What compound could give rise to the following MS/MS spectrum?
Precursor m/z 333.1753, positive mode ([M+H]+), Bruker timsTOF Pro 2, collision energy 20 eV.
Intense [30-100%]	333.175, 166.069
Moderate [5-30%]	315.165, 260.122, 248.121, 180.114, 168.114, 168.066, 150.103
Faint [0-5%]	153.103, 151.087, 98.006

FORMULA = C17H24N4OS
GROUPS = secondary amine, imidazole, thiazole
NAME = (2S,3S)-N-[(2-cyclopentyl-1,3-thiazol-5-yl)methyl]-2-(1-methyl-1H-imidazol-2-yl)oxolan-3-amine
SMILES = C(NC1CCOC1c1nccn1C)c1cnc(C2CCCC2)s1
